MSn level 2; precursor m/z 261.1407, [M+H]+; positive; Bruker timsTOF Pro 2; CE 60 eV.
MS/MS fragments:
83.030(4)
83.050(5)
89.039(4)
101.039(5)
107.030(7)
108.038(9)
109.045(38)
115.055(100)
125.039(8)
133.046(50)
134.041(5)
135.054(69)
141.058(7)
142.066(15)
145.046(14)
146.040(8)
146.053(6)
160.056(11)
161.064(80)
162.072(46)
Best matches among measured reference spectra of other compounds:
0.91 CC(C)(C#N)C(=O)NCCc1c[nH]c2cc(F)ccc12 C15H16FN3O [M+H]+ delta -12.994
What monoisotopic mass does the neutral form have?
260.1325
Neutral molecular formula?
C15H17FN2O
Which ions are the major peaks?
162.072 C10H9FN+, 161.064 C10H8FN+, 145.046 C10H6F+, 133.046 C9H6F+, 109.045 C7H6F+
Please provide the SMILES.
CC1CC1C(=O)NCCc1c[nH]c2cc(F)ccc12
